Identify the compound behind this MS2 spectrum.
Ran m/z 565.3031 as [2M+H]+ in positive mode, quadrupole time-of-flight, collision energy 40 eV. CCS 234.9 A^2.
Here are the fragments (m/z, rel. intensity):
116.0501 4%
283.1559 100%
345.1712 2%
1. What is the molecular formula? C16H18N4O
2. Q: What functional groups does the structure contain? nitrile, benzene ring
3. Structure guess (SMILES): N#Cc1cccc(CNc2nnc(C3CCCCC3)o2)c1
